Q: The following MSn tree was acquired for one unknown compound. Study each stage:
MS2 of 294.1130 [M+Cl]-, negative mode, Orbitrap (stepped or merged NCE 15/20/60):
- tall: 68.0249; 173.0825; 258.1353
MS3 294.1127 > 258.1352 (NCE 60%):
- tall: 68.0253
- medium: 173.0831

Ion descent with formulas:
C13H17ClN5O- -(ClH)-> C13H16N5O-
Chemical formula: C13H17N5O. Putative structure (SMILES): CC(CN)C(=O)Nc1cccc(Cn2cncn2)c1.
